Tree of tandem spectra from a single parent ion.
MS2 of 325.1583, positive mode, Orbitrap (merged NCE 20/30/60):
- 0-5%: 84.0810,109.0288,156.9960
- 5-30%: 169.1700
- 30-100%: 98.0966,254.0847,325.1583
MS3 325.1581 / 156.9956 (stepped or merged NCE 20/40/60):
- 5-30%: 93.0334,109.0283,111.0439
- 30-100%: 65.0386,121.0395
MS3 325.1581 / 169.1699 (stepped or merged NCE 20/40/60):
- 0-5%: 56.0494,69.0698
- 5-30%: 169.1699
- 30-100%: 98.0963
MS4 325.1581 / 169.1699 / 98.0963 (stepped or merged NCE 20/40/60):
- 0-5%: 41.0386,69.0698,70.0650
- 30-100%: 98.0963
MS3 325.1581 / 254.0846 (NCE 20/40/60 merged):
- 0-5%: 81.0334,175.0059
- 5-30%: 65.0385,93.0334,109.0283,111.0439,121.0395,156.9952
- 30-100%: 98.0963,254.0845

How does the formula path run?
C16H25N2O3S+, minus C10H20N2 gives C6H5O3S+
C16H25N2O3S+, minus C6H4O3S gives C10H21N2+, minus C4H9N gives C6H12N+
C16H25N2O3S+, minus C4H9N gives C12H16NO3S+
Precursor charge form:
[M+H]+
Suggest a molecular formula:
C16H24N2O3S
Resolved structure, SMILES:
O=S(=O)(c1ccccc1O)N1CCC(CN2CCCC2)CC1
